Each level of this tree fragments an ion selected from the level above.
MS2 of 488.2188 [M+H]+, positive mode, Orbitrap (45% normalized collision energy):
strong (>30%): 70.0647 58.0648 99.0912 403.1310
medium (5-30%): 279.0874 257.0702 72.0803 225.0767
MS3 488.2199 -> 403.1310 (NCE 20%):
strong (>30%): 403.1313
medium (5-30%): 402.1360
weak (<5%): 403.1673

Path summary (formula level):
C26H27FN7O2+ -(C5H11N)-> C21H16FN6O2+
Formula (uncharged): C26H26FN7O2. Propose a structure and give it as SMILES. C=CC(=O)Nc1cccc(Oc2nc(Nc3ccc(N4CCN(C)CC4)c(F)c3)nc3[nH]ccc23)c1. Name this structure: Avitinib.
